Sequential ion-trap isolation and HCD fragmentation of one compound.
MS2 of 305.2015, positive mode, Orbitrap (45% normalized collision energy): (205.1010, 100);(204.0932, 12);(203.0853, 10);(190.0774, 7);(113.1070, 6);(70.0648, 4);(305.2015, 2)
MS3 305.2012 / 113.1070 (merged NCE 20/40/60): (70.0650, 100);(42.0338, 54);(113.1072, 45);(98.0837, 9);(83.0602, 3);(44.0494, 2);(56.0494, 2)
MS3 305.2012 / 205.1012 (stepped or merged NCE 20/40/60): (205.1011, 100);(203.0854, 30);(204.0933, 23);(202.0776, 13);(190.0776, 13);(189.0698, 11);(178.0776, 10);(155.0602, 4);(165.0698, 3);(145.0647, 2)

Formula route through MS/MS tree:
C21H25N2+, minus C15H12 gives C6H13N2+
C21H25N2+, minus C5H12N2 gives C16H13+
1. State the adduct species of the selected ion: [M+H]+
2. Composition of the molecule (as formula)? C21H24N2
3. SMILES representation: CN1CCN(CC2c3ccccc3C=Cc3ccccc32)CC1
